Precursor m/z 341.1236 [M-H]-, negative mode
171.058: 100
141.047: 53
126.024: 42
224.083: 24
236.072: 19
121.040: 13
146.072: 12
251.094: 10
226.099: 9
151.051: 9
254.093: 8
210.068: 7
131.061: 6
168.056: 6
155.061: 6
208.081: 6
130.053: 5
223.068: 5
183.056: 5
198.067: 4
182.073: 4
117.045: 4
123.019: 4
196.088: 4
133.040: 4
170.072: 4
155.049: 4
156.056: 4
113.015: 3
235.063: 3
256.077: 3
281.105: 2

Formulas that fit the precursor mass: C15H17F3N4O2 (+1.5 ppm), C15H26ClF2O2P (-5.3 ppm), C12H18N6O6 (+6.1 ppm); 68 CHNOPSFCl formulas within 10 ppm. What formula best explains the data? C15H17F3N4O2. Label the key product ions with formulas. 224.083 C13H10N3O-, 171.058 C7H8FN2O2-, 121.040 C6H5N2O-. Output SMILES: FC(F)(F)CN1CCOCC1C(=O)NCc1nc2ccccc2[nH]1. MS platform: Bruker timsTOF Pro 2. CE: 40 eV. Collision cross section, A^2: 177.9.
